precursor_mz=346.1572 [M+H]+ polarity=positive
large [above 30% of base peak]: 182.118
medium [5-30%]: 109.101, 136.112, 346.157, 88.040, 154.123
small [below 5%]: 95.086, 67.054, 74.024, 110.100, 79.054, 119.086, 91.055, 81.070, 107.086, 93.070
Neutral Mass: 345.1489
Formula: C18H20FN3O3
Groups: carboxylic acid; tertiary amine; benzene ring; pyrrolidine; aryl fluoride
Smiles: C1CCCC2C1CC(C(=O)O)N2Cc1nc(-c2ccc(F)cc2)no1
Instrument: Bruker timsTOF Pro 2
Collision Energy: 20/40/60 eV combined
Ccs: 182.7
